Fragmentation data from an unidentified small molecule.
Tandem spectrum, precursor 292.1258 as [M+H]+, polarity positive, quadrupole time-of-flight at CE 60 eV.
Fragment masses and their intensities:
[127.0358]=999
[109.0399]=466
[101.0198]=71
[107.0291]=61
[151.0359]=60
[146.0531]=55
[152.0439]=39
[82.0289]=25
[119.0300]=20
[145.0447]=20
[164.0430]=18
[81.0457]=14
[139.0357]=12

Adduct [M+H]+ -> M = 292.1258 - 1.0073 = 291.1185 Da
Within 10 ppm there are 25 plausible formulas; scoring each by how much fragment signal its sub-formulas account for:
C15H15F2N3O +0.7 ppm, 98%
C9H17N5O6 +2.2 ppm, 87%
C10H13N9O2 -2.4 ppm, 87%
C12H16F3N3O2 -3.2 ppm, 95%
Final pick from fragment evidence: C15H15F2N3O, at +0.7 ppm, RDBE 9.
Breaking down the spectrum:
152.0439 C9H6F2+, loss of C6H10N3O
151.0359 C9H5F2+, loss of C6H11N3O
127.0358 C7H5F2+, loss of C8H11N3O
109.0399 C5H5N2O+, loss of C10H11F2N
107.0291 C7H4F+, loss of C8H12FN3O
These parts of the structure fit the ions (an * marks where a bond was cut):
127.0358 *C(*)c1cc(F)ccc1F
109.0399 *C(=O)c1cnn(C)c1
Record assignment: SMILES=Cn1cc(C(=O)NC(c2cc(F)ccc2F)C2CC2)cn1; formula=C15H15F2N3O
